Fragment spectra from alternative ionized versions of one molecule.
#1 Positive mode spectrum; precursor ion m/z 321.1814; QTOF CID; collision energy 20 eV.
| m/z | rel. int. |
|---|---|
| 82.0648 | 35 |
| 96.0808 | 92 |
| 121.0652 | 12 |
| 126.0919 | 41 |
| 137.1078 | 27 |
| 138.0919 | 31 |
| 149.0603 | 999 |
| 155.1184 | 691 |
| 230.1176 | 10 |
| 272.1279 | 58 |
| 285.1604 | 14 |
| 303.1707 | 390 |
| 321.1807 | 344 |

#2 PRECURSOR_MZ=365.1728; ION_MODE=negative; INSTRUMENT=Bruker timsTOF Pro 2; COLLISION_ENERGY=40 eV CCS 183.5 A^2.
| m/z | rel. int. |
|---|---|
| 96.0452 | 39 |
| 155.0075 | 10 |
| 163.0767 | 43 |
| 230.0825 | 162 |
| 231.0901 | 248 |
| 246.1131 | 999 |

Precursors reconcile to 320.1741 from 321.1814 as [M+H]+, 320.1746 from 365.1728 as [M+HCOO]-.
1. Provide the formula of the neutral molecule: C17H24N2O4
2. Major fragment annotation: from the [M+H]+ precursor, 303.1707 C17H23N2O3+; 272.1279 C16H18NO3+; 155.1184 C8H15N2O+; 149.0603 C9H9O2+; 96.0808 C6H10N+
3. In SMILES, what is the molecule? CNC(=O)CC1(O)CCCN(C(=O)c2ccc(C)c(OC)c2)C1
4. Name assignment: 2-[3-hydroxy-1-(3-methoxy-4-methylbenzoyl)piperidin-3-yl]-N-methylacetamide
